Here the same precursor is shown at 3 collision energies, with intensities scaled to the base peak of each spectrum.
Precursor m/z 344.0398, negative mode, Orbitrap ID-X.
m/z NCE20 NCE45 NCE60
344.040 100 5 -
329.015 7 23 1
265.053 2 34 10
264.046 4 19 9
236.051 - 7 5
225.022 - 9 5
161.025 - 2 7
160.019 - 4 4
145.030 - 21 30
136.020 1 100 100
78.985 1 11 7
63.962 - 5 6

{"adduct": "[M-H]-", "fragments": "329.015 C16H8FNO4S-, 265.053 C16H8FNO2-, 264.046 C16H7FNO2-, 145.030 C9H5O2-, 78.985 CH3O2S-", "formula": "C17H12FNO4S", "smiles": "c1cc(Oc2cc(F)cc(C#N)c2)c2c(c1S(C)(=O)=O)C(=O)CC2"}
